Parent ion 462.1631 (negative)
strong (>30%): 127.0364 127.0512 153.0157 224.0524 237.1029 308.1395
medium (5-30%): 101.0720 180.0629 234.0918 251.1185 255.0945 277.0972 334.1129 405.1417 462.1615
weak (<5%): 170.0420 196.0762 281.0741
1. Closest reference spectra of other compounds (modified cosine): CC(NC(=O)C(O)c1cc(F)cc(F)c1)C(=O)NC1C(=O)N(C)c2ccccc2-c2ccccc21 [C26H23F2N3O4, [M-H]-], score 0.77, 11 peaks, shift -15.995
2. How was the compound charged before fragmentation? [M-H]-
3. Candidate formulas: C26H23F2N3O3 (-0.8 ppm), C20H31ClFN3O4S (-0.9 ppm), C16H27ClFN9O2S (+4.9 ppm); 119 CHNOPSFCl formulas within 5 ppm
4. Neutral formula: C26H23F2N3O3
5. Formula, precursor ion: C26H22F2N3O3-
6. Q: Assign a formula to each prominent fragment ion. 308.1395 C18H18N3O2-; 237.1029 C15H13N2O-; 127.0512 C5H7N2O2-
7. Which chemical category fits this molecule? Organic acids and derivatives > Carboxylic acids and derivatives > Amino acids, peptides, and analogues
8. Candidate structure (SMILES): C1(NC(=O)C(C)NC(=O)Cc2cc(F)cc(F)c2)C(=O)N(C)c2ccccc2-c2ccccc21
9. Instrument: Orbitrap ID-X
10. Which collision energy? NCE 20%
